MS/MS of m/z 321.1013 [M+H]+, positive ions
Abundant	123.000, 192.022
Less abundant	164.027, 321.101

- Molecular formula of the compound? C16H17ClN2O3
- Label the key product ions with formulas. 192.022 C10H7ClNO+; 164.027 C9H7ClN+
- What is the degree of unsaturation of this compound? 9
- Propose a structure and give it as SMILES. Cn1c(C(=O)N2CCC(C)(C(=O)O)C2)c(Cl)c2ccccc21
- Instrument: Bruker timsTOF Pro 2
- CE: 20/40/60 eV combined
